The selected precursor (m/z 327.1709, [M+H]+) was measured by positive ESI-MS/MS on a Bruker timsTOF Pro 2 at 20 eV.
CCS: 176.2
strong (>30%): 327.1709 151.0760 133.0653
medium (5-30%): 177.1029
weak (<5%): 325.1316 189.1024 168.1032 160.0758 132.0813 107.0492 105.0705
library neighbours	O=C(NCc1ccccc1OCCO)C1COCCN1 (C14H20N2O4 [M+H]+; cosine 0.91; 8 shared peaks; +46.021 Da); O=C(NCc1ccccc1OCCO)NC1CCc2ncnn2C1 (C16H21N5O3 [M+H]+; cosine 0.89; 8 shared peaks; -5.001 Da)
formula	C19H22N2O3
fragments	177.1029 C10H13N2O+; 151.0760 C9H11O2+; 133.0653 C9H9O+
smiles	O=C(NCc1ccccc1OCCO)C1CCCc2cccnc21
